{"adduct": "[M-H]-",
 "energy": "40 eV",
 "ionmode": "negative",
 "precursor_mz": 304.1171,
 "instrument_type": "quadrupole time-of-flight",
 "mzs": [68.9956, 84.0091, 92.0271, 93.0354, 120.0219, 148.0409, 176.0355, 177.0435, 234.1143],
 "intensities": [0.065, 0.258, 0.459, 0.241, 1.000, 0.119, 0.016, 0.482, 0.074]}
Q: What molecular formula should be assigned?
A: C14H18F3NO3
Q: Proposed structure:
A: CC(C)(C)Oc1ccc(C(=O)NCC(O)C(F)(F)F)cc1
